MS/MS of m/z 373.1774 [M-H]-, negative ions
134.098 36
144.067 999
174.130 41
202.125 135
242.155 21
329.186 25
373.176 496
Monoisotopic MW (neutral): 374.1842. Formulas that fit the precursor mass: C13H32ClN4O4P (-0.8 ppm), C20H26N2O5 (+1.3 ppm), C10H28Cl2N10O (+5.9 ppm), C23H28ClFO (+9.1 ppm), C25H26O3 (-9.4 ppm); 75 CHNOPSFCl formulas within 10 ppm. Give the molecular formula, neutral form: C20H26N2O5. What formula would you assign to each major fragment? 202.125 C13H16NO-, 174.130 C12H16N-, 144.067 C6H10NO3-. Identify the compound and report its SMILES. C1(C(=O)N2CCOC(CC(=O)O)C2)CCN(c2ccc(C(C)C)cc2)C1=O. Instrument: Bruker timsTOF Pro 2. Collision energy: stepped 20/40/60 eV. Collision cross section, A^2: 202.8.
